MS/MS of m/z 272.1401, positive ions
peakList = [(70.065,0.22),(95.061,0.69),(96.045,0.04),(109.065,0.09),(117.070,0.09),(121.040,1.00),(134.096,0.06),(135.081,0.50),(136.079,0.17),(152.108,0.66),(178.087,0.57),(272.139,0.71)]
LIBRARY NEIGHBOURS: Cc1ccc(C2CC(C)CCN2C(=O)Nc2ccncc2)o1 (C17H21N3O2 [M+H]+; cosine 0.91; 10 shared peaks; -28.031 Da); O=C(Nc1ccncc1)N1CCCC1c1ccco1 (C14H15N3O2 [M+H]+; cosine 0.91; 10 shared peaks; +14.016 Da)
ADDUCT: [M+H]+
NEUTRAL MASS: 271.1321
FORMULA: C15H17N3O2
DIAGNOSTIC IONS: 70.065 = pyrrolinium (proline/pyrrolidine immonium)
SMILES: Cc1ccc(C2CCCN2C(=O)Nc2ccncc2)o1
INSTRUMENT: Bruker timsTOF Pro 2
COLLISION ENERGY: 20 eV
CCS: 164.0
